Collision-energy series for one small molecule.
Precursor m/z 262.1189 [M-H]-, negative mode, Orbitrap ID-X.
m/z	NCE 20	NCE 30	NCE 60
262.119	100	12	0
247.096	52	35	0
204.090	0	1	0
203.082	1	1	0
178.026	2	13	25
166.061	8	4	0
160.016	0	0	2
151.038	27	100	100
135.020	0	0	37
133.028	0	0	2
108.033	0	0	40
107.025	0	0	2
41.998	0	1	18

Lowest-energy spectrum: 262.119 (C13H16N3O3-) on top. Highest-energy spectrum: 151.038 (C6H5N3O2-) on top.
MS2 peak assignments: 247.096 C12H13N3O3-; 178.026 C7H4N3O3-; 151.038 C6H5N3O2-; 135.020 C6H3N2O2-; 108.033 C5H4N2O-; 41.998 CNO-. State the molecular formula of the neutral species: C13H17N3O3. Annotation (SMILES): COc1ncc(NC(=O)C2CC2(C)C)cc1C(N)=O. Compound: 5-[(1S)-2,2-dimethylcyclopropaneamido]-2-methoxypyridine-3-carboxamide.
